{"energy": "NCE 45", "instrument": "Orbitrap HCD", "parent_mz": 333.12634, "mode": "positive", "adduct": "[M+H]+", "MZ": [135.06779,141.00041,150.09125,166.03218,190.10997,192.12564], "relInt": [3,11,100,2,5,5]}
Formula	C17H20N2O3S
Smiles	COc1ccccc1N1CCN(Cc2ccsc2C(=O)O)CC1
